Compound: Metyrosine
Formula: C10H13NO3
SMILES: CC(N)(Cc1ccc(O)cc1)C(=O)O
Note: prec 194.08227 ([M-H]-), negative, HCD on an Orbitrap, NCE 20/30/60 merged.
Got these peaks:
LARGE (> 30 %) at m/z 194.08174 [C10H12NO3-] 86.02428 [C3H4NO2-].
MEDIUM (5–30 %) at m/z 133.06547 [C9H9O-] 93.03416 [C6H5O-] 177.05516 [C10H9O3-].
SMALL (≤ 5 %) at m/z 106.04199 [C7H6O-] 44.99768 [CHO2-].
